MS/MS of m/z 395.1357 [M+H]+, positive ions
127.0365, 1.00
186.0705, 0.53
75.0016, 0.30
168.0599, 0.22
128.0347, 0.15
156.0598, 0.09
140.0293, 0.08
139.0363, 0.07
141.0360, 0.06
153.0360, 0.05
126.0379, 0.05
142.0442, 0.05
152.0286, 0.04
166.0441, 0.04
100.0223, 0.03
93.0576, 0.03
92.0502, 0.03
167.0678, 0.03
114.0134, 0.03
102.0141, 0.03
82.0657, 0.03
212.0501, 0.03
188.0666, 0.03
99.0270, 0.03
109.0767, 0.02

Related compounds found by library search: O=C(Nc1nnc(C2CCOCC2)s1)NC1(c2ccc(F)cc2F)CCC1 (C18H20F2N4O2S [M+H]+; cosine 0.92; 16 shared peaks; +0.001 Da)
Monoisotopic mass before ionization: 394.1275
Formula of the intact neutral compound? C18H20F2N4O2S
Precursor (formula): C18H21F2N4O2S+
Determine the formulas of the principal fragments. 167.0678 C10H9F2+; 139.0363 C8H5F2+; 127.0365 C7H5F2+
Write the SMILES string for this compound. Fc1cccc(F)c1C1(NC(=O)Nc2nnc(C3CCOCC3)s2)CCC1
Which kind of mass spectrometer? Bruker timsTOF Pro 2
Collision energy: 60 eV
Collision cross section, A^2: 191.5
